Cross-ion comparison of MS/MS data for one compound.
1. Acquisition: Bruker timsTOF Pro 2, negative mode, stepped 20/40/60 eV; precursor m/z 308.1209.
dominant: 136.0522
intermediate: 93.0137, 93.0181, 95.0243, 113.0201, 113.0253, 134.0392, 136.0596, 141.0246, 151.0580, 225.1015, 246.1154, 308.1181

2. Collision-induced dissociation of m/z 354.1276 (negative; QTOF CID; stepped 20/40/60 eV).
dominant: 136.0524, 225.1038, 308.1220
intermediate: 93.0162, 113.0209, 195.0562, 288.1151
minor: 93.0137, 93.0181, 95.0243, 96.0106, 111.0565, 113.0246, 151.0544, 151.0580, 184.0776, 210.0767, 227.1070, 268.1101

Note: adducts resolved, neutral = 309.1282 from 308.1209 as [M-H]-, 309.1294 from 354.1276 as [M+HCOO]-.
Which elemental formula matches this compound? C15H17F2N3O2. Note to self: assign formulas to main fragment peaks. from the [M-H]- precursor, 134.0392 C8H5FN-, 113.0201 C6H3F2-, 95.0243 C4H3N2O-, 93.0137 C6H2F-. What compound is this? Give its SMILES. CCC(NC(=O)NCc1cc(C)no1)c1ccc(F)cc1F.
